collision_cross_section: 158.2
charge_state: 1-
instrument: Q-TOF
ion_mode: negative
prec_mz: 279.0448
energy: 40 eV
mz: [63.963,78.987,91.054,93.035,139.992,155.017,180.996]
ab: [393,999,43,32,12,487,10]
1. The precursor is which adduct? [M-H]-
2. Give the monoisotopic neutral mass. 280.0518
3. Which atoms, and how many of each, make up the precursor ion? C12H11N2O4S-
4. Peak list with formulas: 155.017 C7H7O2S-; 78.987 CH3O2S-; 63.963 O2S-
5. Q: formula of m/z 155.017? C7H7O2S-
6. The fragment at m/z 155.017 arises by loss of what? C5H4N2O2
7. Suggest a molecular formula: C12H12N2O4S
8. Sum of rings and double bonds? 8
9. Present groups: amide; benzene ring
10. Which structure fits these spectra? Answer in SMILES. o1nc(C)cc1NC(=O)CS(=O)(=O)c1ccccc1
